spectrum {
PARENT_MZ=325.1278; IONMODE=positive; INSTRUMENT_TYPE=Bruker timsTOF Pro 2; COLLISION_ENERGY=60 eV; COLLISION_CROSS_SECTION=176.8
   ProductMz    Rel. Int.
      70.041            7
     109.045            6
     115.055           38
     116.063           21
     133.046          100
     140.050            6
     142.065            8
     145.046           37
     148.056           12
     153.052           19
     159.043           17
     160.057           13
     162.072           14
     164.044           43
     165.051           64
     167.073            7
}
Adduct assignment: [M+H]+. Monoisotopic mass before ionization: 324.1198. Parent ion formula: C15H16F3N4O+. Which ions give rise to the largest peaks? 165.051 C10H7F2+, 162.072 C10H9FN+, 159.043 C8H6F3+. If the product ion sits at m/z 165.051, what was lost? C5H9FN4O. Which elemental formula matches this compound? C15H15F3N4O. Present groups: amide; benzene ring; trifluoromethyl. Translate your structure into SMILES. CC(C(=O)NC1CC1c1ccccc1C(F)(F)F)n1cncn1.
